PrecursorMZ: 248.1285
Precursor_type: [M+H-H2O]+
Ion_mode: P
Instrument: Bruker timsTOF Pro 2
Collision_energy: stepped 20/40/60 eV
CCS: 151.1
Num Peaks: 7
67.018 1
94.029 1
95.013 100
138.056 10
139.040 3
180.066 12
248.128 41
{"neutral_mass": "265.1314", "precursor_ion": "C14H18NO3+", "fragments": "180.066 C9H10NO3+; 138.056 C7H8NO2+; 95.013 C5H3O2+", "formula": "C14H19NO4", "rdbe": "6", "groups": "amide, alcohol, morpholine, furan", "smiles": "O=C(c1ccoc1)N1CCOCC1C1CCCC1O"}
